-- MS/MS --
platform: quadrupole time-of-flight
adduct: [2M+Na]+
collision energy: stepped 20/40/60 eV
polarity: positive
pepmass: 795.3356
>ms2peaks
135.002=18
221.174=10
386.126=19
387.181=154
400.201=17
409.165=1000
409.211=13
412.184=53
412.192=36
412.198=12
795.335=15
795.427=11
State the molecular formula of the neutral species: C23H22N4O2
